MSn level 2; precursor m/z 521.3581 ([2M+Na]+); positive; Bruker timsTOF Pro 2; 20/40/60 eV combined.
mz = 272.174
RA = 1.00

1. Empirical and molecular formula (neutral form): C14H23N3O
2. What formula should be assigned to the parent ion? C28H46N6NaO2+
3. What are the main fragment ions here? 272.174 C14H23N3NaO+
